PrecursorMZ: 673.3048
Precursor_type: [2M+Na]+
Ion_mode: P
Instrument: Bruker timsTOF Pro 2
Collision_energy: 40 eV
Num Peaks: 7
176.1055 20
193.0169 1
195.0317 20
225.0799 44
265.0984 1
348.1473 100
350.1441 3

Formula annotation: C14H23N5O2S. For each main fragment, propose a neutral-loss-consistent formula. 195.0317 C5H8N4NaOS+, 176.1055 C9H15NNaO+. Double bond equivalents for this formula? 6. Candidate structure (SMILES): CC(C(=O)NC1CCCCC1)S(=O)Cc1nnnn1C1CC1.
